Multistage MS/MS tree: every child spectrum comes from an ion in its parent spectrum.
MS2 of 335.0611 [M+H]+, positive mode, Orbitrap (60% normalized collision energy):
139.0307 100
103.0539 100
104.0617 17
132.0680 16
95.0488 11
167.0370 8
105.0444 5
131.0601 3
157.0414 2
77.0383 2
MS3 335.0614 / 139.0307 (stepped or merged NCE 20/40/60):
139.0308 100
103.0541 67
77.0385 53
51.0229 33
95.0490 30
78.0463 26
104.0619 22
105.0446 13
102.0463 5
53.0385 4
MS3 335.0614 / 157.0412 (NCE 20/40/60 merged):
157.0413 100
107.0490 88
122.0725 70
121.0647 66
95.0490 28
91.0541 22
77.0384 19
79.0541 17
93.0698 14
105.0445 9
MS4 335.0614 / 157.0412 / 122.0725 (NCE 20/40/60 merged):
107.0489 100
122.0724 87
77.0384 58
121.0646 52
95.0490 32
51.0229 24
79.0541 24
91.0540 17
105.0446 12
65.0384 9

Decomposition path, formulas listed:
C16H16ClN2O2S+, minus C8H8N2O2S gives C8H8Cl+
- So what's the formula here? C16H15ClN2O2S
- Annotation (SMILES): Cc1cc(S(=O)(=O)n2c(C)nc3ccccc32)c(C)cc1Cl
